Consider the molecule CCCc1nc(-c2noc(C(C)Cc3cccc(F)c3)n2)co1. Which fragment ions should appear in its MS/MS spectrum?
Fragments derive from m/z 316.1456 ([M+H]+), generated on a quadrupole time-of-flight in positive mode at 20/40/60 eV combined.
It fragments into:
- tall: 109.0454 [C7H6F+]
- medium: 137.0767 [C9H10F+]; 152.0826; 316.1458 [C17H19FN3O2+]
- short: 83.0286; 149.0766
CCS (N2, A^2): 174.3
